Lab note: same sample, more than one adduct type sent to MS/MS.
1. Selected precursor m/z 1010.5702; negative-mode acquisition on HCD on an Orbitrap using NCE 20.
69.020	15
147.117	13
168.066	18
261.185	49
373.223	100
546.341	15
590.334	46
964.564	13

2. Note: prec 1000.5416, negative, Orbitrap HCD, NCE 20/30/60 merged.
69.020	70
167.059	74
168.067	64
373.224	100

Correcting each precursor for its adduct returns 965.5720 from 1010.5702 as [M+HCOO]-, 965.5722 from 1000.5416 as [M+Cl]-.
Question: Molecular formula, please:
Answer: C52H79N5O12
Question: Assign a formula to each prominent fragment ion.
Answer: from the [M+Cl]- precursor, 69.020 CHN4-
Question: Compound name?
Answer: 42-(2-Tetrazolyl)rapamycin
Question: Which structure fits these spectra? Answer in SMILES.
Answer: COC1CC2CCC(C)C(O)(O2)C(=O)C(=O)N2CCCCC2C(=O)OC(C(C)CC2CCC(n3ncnn3)C(OC)C2)CC(=O)C(C)C=C(C)C(O)C(OC)C(=O)C(C)CC(C)C=CC=CC=C1C
